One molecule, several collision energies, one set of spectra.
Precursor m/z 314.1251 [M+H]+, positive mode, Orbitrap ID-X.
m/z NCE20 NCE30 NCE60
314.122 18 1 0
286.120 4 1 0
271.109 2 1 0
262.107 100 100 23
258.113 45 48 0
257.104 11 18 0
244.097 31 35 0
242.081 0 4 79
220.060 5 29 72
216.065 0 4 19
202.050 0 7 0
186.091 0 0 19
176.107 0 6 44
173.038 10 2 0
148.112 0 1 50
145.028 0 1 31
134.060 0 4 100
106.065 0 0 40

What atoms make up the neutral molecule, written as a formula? C15H15N5O3
So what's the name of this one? 4-hydroxy-6-isopropyl-1-methyl-3-(1H-tetraazol-5-ylcarbonyl)-2(1H)-quinolinone
Suggested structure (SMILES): CC(C)c1ccc2c(c1)c(O)c(C(=O)c1nn[nH]n1)c(=O)n2C
